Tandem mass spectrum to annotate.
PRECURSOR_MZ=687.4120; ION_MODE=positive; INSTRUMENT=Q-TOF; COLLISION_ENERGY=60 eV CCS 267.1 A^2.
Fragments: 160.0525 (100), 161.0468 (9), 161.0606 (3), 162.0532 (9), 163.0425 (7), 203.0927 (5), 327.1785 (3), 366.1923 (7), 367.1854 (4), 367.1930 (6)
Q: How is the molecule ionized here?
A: [2M+H]+
Q: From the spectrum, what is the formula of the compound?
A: C18H25N5O2
Q: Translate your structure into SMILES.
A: Cn1nnc2cc(C(=O)N(CCC3CCCCC3)CC(N)=O)ccc21
